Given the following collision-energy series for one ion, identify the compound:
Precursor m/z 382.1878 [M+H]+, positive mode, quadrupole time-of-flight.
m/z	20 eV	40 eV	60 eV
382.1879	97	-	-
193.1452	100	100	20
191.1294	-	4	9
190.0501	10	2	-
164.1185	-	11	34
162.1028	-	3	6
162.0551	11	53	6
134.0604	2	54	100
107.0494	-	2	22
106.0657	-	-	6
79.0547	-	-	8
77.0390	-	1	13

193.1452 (C10H17N4+) dominates at low energy and 134.0604 (C8H8NO+) at high energy.
- Determine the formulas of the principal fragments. 193.1452 C10H17N4+; 190.0501 C10H8NO3+; 164.1185 C9H14N3+; 162.0551 C9H8NO2+; 134.0604 C8H8NO+; 107.0494 C7H7O+; 77.0390 C6H5+
- Top-ranked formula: C20H23N5O3
- Tentative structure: O=C(CN1C(=O)COc2ccccc21)N1CCCC(c2n[nH]c(C3CC3)n2)C1
